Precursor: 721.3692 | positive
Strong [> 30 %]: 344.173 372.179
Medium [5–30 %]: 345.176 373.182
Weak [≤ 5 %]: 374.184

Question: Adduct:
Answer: [2M+Na]+
Question: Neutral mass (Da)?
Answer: 349.1903
Question: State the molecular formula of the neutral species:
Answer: C20H23N5O
Question: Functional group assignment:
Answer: amide, benzene ring
Question: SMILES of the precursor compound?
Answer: Cc1ccc(C)c(N(C(=O)Cc2ccc(-n3cnnn3)cc2)C(C)C)c1
Question: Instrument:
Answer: Bruker timsTOF Pro 2
Question: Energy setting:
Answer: 20/40/60 eV combined
Question: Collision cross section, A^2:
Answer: 269.1
